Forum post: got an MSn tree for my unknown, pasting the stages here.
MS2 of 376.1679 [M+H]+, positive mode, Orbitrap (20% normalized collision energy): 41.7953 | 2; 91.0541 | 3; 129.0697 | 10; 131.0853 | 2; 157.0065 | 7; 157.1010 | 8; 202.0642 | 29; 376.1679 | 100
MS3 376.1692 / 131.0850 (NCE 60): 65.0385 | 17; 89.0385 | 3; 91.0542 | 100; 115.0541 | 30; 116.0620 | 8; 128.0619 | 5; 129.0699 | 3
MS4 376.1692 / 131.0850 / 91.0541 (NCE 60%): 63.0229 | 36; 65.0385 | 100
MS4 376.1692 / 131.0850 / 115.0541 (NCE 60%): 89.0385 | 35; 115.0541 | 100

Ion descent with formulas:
C19H26N3O3S+, minus C9H15N3O3S gives C10H11+, minus C3H4 gives C7H7+
C19H26N3O3S+, minus C9H15N3O3S gives C10H11+, minus CH4 gives C9H7+
Q: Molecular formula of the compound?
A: C19H25N3O3S
Q: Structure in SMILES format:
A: CN(C)S(=O)(=O)c1ccc(NCC2(c3ccccc3)CCOCC2)nc1
Q: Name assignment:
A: N,N-dimethyl-6-{[(4-phenyloxan-4-yl)methyl]amino}pyridine-3-sulfonamide
